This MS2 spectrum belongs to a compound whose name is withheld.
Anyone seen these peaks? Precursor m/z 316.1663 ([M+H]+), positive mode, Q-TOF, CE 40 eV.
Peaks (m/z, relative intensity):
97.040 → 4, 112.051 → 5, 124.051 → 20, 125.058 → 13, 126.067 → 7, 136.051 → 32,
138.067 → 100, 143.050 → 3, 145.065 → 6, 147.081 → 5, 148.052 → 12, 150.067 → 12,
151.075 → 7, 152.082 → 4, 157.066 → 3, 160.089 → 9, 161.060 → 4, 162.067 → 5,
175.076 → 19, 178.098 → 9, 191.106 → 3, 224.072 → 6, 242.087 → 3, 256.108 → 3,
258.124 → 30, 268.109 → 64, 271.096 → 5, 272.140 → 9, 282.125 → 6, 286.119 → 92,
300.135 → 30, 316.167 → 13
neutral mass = 315.1583
precursor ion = C17H22N3O3+
fragments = 300.135 C16H18N3O3+, 286.119 C15H16N3O3+, 268.109 C15H14N3O2+, 258.124 C14H16N3O2+, 175.076 C11H11O2+, 138.067 C6H8N3O+, 136.051 C6H6N3O+, 124.051 C5H6N3O+
formula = C17H21N3O3
smiles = COc1cc(N2CCC(c3cccc(OC)c3OC)C2)ncn1
